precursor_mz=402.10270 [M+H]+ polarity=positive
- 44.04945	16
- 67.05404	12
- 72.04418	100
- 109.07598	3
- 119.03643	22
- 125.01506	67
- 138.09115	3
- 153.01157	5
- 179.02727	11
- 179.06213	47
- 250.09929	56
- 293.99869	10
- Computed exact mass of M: 401.0965
- Determine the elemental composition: C20H20ClN3O2S
- Deduce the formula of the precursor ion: C20H21ClN3O2S+
- Identify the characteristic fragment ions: 125.01506 = chlorobenzyl
- Output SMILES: O=C(NCCn1cnc2ccsc2c1=O)C1(c2ccc(Cl)cc2)CCCC1
- Which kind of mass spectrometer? Orbitrap ID-X
- CE: NCE 60%
